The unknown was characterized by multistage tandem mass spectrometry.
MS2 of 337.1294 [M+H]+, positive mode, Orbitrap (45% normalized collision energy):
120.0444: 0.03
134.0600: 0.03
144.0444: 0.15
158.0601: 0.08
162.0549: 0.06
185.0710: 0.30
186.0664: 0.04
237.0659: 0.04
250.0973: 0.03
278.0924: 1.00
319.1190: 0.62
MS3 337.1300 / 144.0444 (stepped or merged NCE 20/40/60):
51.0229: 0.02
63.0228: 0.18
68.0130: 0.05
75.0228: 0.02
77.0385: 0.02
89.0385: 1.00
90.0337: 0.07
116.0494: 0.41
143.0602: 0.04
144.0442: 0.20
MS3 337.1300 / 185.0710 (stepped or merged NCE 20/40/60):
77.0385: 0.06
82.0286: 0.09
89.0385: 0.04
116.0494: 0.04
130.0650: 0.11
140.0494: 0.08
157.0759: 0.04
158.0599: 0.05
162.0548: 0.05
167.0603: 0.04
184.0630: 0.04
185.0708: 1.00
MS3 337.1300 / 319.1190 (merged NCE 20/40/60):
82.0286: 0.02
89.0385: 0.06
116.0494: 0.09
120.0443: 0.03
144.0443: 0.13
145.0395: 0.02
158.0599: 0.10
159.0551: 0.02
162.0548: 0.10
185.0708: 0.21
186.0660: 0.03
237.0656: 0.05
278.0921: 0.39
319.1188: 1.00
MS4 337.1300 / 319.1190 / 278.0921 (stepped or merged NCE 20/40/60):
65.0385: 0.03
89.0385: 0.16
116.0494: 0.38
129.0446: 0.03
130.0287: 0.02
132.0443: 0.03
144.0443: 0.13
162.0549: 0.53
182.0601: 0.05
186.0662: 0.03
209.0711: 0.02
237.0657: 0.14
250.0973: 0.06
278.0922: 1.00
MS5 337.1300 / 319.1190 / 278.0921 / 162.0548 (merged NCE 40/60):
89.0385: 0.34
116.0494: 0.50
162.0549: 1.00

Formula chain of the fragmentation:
C18H17N4O3+, minus C7H8N2O2 gives C11H9N2O+
C18H17N4O3+, minus H2O gives C18H15N4O2+, minus C2H3N gives C16H12N3O2+
Provide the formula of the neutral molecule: C18H16N4O3
Proposed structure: Cc1cc(Nc2ccccc2C(=O)O)nc(Nc2cccc(O)c2)n1
